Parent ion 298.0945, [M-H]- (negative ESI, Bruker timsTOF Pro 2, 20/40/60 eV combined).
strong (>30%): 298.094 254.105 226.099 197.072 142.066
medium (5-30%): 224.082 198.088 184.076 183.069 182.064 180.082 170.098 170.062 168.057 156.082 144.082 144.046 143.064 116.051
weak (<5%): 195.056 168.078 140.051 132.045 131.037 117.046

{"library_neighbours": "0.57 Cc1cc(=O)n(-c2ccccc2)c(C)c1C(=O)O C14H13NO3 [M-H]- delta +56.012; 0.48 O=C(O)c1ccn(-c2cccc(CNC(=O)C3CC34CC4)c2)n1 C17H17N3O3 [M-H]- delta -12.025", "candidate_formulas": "C14H13N5O3 (-0.2 ppm), C9H13F4N5O2 (+4.1 ppm), C11H20ClF2N3S (-5.6 ppm), C8H18ClN5O5 (+7.1 ppm); 32 CHNOPSFCl formulas within 10 ppm", "formula": "C14H13N5O3", "precursor_ion": "C14H12N5O3-", "neutral_losses": "CO2 (carbon dioxide) to 254.105", "smiles": "O=C(O)CCC12CCC(=O)N1c1ccccc1-c1nnnn12"}
